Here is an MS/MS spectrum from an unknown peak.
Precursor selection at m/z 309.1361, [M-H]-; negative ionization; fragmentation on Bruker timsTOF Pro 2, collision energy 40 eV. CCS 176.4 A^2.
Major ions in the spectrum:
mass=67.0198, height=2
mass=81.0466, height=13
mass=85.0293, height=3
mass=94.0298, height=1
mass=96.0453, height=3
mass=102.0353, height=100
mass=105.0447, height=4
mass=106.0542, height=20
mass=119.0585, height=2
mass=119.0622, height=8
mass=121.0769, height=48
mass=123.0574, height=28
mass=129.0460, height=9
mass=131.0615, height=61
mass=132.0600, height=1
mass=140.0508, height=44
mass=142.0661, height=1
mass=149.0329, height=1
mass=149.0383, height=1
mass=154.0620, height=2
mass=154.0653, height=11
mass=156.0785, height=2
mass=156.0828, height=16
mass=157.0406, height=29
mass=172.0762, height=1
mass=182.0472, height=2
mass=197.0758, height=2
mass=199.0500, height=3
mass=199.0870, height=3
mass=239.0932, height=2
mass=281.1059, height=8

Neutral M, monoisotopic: 310.1430
Identify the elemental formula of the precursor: C17H17N4O2-
Q: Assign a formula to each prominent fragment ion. 131.0615 C8H7N2-; 121.0769 C7H9N2-; 102.0353 C7H4N-
Looking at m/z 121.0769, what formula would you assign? C7H9N2-
Identify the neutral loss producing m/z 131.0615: C9H10N2O2
Formula: C17H18N4O2
Total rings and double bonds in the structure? 11
Identify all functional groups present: amide; nitrile; benzene ring; pyrazole
Structure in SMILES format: c1(C#N)cccc(CNC(=O)C2CCOC2c2ccnn2C)c1
